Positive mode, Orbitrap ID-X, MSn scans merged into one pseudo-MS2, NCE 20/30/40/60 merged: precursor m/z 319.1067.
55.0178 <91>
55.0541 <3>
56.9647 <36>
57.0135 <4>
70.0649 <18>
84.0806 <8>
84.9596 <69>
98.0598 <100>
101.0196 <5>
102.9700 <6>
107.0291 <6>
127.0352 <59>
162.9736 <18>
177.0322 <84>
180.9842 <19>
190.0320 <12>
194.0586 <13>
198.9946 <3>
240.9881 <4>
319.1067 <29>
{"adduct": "[M+H]+", "formula": "C14H14F4N2O2", "fragments": "70.0649 C4H8N+; 55.0541 C4H7+; 55.0178 C3H3O+", "rdbe": "7", "groups": "amide; lactam; benzene ring; trifluoromethyl; aryl fluoride", "smiles": "O=C1CCCC(C(=O)NCc2ccc(F)cc2C(F)(F)F)N1"}
